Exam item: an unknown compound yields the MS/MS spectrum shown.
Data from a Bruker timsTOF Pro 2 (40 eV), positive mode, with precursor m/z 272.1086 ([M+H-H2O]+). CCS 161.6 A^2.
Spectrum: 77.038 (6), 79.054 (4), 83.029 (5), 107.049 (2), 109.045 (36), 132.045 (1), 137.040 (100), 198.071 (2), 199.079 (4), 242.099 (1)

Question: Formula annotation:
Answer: C16H16FNO3
Question: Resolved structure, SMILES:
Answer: COc1ccc(NC(=O)c2cccc(C)c2F)cc1CO
Question: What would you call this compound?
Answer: 2-fluoro-N-[3-(hydroxymethyl)-4-methoxyphenyl]-3-methylbenzamide
